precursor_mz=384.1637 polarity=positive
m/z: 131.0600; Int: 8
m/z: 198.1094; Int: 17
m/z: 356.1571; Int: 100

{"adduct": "[M+H]+", "candidate_formulas": "C20H19F2N5O (+1.7 ppm), C11H26Cl2F3N7 (-3.8 ppm), C14H30ClN5OS2 (-4.2 ppm), C15H22FN7O2S (+6.4 ppm); 87 CHNOPSFCl formulas within 10 ppm", "formula": "C20H19F2N5O", "precursor_ion": "C20H20F2N5O+", "groups": "amide, benzene ring, piperidine, aryl fluoride", "smiles": "O=C(Cc1ccc(-n2cnnn2)cc1)N1CCC(c2cccc(F)c2F)CC1", "name": "1-[4-(2,3-difluorophenyl)piperidin-1-yl]-2-[4-(1H-1,2,3,4-tetrazol-1-yl)phenyl]ethan-1-one", "instrument": "Bruker timsTOF Pro 2", "collision_energy": "20 eV", "ccs": "200.1"}
